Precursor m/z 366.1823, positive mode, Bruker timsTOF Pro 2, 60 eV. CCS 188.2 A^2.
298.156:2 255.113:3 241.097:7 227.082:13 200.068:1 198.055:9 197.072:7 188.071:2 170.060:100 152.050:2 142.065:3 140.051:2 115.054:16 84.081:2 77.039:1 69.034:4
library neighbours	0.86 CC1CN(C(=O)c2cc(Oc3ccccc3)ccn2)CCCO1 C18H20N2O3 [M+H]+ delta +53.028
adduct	[M+H]+
neutral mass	365.1739
candidate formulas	C21H23N3O3 (+3.0 ppm), C13H27N5O5S (+4.7 ppm), C21H26ClF2N (+7.8 ppm); 53 CHNOPSFCl formulas within 10 ppm
formula	C21H23N3O3
smiles	O=C(c1cc(Oc2ccccc2)ccn1)N1CCCN(C(=O)C2CC2)CC1
